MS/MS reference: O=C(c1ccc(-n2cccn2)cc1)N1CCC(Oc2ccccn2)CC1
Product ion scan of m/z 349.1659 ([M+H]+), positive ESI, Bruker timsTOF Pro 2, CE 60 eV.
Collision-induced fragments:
Ion m/z: 89.039 96.045 115.055 116.050 117.047 142.053 143.061 171.056
Intensity: 7.7 4.2 6.2 54.1 16.8 19.9 81.1 100.0
Collision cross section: 185.3
